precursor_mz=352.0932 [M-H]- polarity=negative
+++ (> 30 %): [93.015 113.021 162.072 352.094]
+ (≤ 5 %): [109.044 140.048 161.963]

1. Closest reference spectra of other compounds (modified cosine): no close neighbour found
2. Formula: C16H17F2N3O2S
3. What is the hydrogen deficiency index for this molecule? 9
4. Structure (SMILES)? c1cccc(N2CCC(NS(=O)(=O)c3c(F)cccc3F)CC2)n1
5. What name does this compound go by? 2,6-difluoro-N-[1-(pyridin-2-yl)piperidin-4-yl]benzene-1-sulfonamide
6. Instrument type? Bruker timsTOF Pro 2
7. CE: stepped 20/40/60 eV
8. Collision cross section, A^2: 180.4
